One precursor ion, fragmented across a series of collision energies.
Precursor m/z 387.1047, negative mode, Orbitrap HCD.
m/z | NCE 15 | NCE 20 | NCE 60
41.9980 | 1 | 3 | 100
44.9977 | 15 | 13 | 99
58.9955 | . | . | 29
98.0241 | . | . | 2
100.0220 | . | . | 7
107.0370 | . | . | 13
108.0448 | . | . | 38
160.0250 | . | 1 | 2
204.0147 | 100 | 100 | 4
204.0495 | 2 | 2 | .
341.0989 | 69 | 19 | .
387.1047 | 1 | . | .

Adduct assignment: [M+HCOO]-
Top-ranked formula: C15H22N2O3S2
Structure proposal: CCOc1ccccc1NC(=O)NCC1(O)CSCCSC1
